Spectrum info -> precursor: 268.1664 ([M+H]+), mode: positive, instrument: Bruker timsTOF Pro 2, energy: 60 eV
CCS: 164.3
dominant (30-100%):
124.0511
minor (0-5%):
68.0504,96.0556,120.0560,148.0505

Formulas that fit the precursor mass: C11H26NO4P (-3.1 ppm), C13H21N3O3 (+3.1 ppm), C12H26ClNO3 (-3.7 ppm), C8H22ClN7O (+6.3 ppm), C13H21F4N (-7.1 ppm); 11 CHNOPSFCl formulas within 10 ppm
Provide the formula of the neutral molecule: C13H21N3O3
Determine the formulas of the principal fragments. 124.0511 C5H6N3O+
Identify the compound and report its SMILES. CCOC(=O)c1cn(C)nc1NC(=O)CC(C)(C)C
